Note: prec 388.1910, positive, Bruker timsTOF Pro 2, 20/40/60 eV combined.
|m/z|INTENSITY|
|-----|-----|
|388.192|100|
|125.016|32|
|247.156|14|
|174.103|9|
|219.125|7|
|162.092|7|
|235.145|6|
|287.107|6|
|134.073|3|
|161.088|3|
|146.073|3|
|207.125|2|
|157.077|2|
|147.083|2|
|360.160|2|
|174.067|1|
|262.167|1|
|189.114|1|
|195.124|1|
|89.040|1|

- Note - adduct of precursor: [M+H]+
- Composition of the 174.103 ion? C10H12N3+
- Are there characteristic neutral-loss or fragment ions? 125.016 = chlorobenzyl
- Candidate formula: C20H26ClN5O
- How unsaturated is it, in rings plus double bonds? 10
- Resolved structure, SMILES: Cc1nc(C(=O)N(C)C)nc(N2CCC(NCc3ccccc3Cl)C2)c1C
